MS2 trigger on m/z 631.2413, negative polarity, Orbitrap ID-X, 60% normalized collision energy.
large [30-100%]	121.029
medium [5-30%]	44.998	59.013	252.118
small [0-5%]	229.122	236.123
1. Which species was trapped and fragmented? [M+HCOO]-
2. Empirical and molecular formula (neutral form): C31H38O11
3. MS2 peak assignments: 252.118 C17H16O2-; 236.123 C17H16O-
4. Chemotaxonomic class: Prenol lipids / Diterpenoids
5. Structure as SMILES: CC(=O)OC1C(=O)C2(C)C(O)CC3OCC3(OC(C)=O)C2C(OC(=O)c2ccccc2)C2(O)CC(O)C(C)=C1C2(C)C
6. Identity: Baccatin III
